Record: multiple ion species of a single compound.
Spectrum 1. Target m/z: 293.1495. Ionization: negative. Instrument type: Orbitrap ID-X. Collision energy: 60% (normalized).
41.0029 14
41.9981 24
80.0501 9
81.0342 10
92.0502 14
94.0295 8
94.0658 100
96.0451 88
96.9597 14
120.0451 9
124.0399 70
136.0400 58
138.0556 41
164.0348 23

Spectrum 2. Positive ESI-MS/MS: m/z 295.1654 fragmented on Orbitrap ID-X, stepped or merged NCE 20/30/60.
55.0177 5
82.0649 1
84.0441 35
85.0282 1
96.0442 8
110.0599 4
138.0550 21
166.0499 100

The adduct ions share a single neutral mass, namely 294.1568 from 293.1495 as [M-H]-; 294.1581 from 295.1654 as [M+H]+.
formula: C15H22N2O4
fragments: from the [M-H]- precursor, 138.0556 C7H8NO2-, 136.0400 C7H6NO2-, 124.0399 C6H6NO2-, 96.0451 C5H6NO-, 94.0658 C6H8N-
smiles: CCC1(NC(=O)Cn2c(C)cc(O)cc2=O)CCOCC1
